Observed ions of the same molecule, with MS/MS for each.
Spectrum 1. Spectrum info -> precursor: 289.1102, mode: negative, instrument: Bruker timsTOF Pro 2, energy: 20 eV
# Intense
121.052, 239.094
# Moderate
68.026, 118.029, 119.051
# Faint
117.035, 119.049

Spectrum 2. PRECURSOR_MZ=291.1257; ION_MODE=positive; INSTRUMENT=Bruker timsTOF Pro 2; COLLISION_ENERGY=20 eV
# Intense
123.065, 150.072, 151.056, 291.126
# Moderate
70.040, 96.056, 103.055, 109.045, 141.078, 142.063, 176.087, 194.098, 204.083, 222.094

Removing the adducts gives 290.1175 from 289.1102 as [M-H]-, 290.1184 from 291.1257 as [M+H]+.
{"formula": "C14H15FN4O2", "fragments": "from the [M+H]+ precursor, 204.083 C12H11FNO+, 194.098 C11H13FNO+, 151.056 C9H8FO+, 150.072 C9H9FN+, 123.065 C5H7N4+", "smiles": "C1(NC(=O)C(C)n2cncn2)(c2ccccc2F)COC1"}
